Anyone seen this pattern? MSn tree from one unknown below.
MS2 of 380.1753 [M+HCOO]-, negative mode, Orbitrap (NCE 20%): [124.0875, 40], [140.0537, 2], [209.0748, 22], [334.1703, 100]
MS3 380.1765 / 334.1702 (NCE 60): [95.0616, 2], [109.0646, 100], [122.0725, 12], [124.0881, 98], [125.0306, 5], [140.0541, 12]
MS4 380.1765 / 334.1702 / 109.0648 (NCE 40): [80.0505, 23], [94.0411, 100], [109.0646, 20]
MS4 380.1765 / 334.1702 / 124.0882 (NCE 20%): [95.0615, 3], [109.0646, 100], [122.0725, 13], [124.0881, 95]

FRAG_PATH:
C17H26N5O3S-, minus CH2O2 gives C16H24N5OS-, minus C11H17N2OS gives C5H7N3-
C17H26N5O3S-, minus CH2O2 gives C16H24N5OS-, minus C10H14N2OS gives C6H10N3-
Identify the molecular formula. C16H25N5OS
Top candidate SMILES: CCc1cc(NC(=O)NC(C)c2nc(C(C)(C)C)cs2)n(C)n1
